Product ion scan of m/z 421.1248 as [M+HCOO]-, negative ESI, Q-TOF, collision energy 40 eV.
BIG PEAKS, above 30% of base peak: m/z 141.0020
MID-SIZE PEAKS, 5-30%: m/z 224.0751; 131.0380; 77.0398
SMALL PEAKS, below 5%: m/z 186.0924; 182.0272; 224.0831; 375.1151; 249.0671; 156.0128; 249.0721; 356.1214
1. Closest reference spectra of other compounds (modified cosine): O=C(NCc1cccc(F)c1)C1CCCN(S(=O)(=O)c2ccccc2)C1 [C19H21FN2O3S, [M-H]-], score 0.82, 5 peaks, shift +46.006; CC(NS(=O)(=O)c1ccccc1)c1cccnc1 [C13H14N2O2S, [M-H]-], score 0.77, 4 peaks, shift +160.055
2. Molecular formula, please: C19H21FN2O3S
3. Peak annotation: 224.0751 C11H14NO2S-; 141.0020 C6H5O2S-; 131.0380 C8H5NO-
4. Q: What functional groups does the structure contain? amide, sulfonamide, benzene ring, piperidine, aryl fluoride
5. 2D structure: C1CC(C(=O)NCc2ccccc2F)CN(S(=O)(=O)c2ccccc2)C1
6. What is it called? 1-(benzenesulfonyl)-N-[(2-fluorophenyl)methyl]piperidine-3-carboxamide
